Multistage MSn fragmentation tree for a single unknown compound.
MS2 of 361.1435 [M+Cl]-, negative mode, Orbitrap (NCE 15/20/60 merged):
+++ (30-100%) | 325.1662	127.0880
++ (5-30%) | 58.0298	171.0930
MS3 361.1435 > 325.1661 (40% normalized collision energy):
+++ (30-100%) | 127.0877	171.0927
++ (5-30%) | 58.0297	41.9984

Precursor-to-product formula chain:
C18H22ClN4O2- -(ClH)-> C18H21N4O2-
1. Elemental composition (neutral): C18H22N4O2
2. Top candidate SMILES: O=C(N)C1CCCN(C(=O)Nc2cc(CC)nc3ccccc23)C1
